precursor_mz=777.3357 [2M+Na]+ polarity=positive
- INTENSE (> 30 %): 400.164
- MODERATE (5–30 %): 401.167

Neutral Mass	377.1739
Formula	C22H23N3O3
Fragments	400.164 C22H23N3NaO3+
Instrument	Bruker timsTOF Pro 2
Collision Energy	20 eV
Ccs	270.3
